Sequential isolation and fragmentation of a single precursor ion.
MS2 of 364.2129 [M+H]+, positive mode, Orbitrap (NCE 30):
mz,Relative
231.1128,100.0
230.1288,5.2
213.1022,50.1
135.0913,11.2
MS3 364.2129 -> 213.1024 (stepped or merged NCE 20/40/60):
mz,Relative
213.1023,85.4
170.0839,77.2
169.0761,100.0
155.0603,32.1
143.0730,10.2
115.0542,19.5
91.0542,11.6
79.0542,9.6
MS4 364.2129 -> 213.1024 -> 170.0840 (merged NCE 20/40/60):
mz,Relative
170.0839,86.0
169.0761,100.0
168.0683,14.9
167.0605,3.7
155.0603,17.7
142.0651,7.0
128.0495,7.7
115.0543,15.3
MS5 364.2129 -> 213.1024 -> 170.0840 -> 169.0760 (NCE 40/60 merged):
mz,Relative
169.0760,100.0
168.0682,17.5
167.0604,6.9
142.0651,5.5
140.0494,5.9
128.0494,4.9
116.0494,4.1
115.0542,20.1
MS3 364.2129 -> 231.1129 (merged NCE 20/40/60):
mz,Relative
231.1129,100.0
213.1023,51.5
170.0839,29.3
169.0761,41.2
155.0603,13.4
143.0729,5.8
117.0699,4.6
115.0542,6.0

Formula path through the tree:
C21H26N5O+ -(C8H13N3)-> C13H13N2O+ -(C2H3O)-> C11H10N2+ -(H)-> C11H9N2+
C21H26N5O+ -(C10H13)-> C11H13N5O+
Formula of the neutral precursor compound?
C21H25N5O
Molecular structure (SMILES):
Cc1cc(C)cc(-n2nc(C(=O)N3CCCCC3c3cn[nH]c3)cc2C)c1
Identity:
1-[1-(3,5-dimethylphenyl)-5-methyl-1H-pyrazole-3-carbonyl]-2-(1H-pyrazol-4-yl)piperidine
